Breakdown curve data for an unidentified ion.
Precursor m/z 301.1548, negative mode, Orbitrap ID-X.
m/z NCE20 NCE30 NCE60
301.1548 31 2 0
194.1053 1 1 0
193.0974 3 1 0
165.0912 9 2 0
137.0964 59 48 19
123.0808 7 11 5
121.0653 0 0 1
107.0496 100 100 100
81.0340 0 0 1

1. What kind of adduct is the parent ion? [M-H]-
2. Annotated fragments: 123.0808 C8H11O-, 107.0496 C7H7O-
3. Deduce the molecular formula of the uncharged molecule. C17H22N2O3
4. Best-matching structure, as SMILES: C1C(=O)CC(C)(C)CC1=NNC(=O)COc1ccccc1C
